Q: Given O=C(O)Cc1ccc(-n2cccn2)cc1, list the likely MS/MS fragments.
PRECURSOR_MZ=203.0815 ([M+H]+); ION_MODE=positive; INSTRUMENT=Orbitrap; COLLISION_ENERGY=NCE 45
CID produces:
79.054 (6) | 103.054 (4) | 128.062 (10) | 129.070 (4) | 130.065 (30) | 157.076 (100) | 158.084 (25) | 203.082 (6)
